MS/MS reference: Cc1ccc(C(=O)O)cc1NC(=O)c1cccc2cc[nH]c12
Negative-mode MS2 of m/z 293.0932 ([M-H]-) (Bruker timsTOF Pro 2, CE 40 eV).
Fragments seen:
strong (>30%): 116.0510 [C8H6N-] 231.0932 [C16H11N2-]
medium (5-30%): 206.0975
weak (<5%): 106.0666 [C7H8N-] 132.0458 [C8H6NO-] 230.0847 249.1033 [C16H13N2O-]
